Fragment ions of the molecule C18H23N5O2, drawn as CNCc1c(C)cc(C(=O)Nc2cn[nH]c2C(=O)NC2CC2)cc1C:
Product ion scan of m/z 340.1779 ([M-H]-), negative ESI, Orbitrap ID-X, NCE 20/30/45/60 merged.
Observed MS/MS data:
340.177 100 C18H22N5O2-
257.141 99 C14H17N4O-
255.125 27 C14H15N4O-
297.172 17
225.090 6
108.020 6 C4H2N3O-
241.109 5 C13H13N4O-
81.033 5 C3H3N3-
283.120 5 C15H15N4O2-
253.084 4 C14H11N3O2-
41.998 3 CNO-
